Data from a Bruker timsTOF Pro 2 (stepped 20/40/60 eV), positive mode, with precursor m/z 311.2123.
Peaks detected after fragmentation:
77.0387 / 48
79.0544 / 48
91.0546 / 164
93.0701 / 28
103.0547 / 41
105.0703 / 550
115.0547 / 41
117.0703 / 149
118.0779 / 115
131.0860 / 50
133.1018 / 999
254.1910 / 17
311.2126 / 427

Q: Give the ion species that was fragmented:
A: [M+H]+
Q: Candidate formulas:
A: C20H26N2O (+1.6 ppm), C10H24F2N8O (+2.9 ppm), C19H31ClO (-4.3 ppm), C17H30N2OS (-9.2 ppm), C13H31N2O4P (+9.3 ppm); 17 CHNOPSFCl formulas within 10 ppm
Q: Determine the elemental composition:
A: C20H26N2O
Q: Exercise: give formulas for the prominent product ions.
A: 133.1018 C10H13+, 118.0779 C9H10+, 117.0703 C9H9+, 105.0703 C8H9+, 91.0546 C7H7+
Q: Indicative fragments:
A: 91.0546 = benzyl/tropylium; 77.0387 = phenyl
Q: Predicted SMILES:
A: CC(C)c1ccc(CN(C)C(=O)NCCc2ccccc2)cc1
